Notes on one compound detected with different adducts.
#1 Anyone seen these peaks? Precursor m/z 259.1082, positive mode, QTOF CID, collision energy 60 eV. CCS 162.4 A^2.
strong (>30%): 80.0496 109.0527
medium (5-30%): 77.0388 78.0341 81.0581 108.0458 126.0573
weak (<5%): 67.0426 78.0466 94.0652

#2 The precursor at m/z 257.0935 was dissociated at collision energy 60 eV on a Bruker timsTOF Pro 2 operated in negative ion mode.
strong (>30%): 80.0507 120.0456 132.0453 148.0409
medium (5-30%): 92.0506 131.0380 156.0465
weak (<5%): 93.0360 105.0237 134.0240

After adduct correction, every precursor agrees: 258.1009 from 259.1082 as [M+H]+, 258.1008 from 257.0935 as [M-H]-.
1. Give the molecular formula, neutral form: C14H14N2O3
2. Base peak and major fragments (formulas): from the [M+H]+ precursor, 109.0527 C6H7NO+, 108.0458 C6H6NO+, 80.0496 C5H6N+, 78.0341 C5H4N+, 77.0388 C6H5+
3. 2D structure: Cc1cccc(NC(=O)c2ccn(C)c(=O)c2)c1O
